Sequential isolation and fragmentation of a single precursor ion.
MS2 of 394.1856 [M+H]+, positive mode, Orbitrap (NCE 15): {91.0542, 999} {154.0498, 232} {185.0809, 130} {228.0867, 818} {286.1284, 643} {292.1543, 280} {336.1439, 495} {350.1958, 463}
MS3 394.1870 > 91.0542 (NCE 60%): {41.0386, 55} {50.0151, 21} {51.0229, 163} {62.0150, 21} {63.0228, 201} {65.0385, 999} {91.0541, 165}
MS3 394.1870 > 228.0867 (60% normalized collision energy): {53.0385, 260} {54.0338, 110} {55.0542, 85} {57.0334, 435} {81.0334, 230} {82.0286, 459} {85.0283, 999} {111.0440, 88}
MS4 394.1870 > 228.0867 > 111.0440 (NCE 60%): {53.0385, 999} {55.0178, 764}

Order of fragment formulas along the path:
C20H28NO7+ -(C13H21NO7)-> C7H7+
C20H28NO7+ -(C10H14O2)-> C10H14NO5+ -(C4H7NO3)-> C6H7O2+
MolecularFormula: C20H27NO7
Proposed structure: CCOC(=O)COC1CC(NC(=O)OCc2ccccc2)C2OC(C)(C)OC12
